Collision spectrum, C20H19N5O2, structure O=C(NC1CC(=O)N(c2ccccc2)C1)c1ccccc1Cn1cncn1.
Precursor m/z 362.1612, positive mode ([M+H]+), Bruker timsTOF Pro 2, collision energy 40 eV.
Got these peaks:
high (above 30% of base peak): 134.061 [C8H8NO+]; 160.077 [C10H10NO+]
mid (5-30%): 104.050 [C7H6N+]; 116.051 [C8H6N+]; 118.066 [C8H8N+]; 132.045 [C8H6NO+]; 132.082 [C9H10N+]; 160.040; 186.067 [C10H8N3O+]; 233.108 [C16H13N2+]; 293.129 [C18H17N2O2+]
low (below 5%): 251.119 [C16H15N2O+]
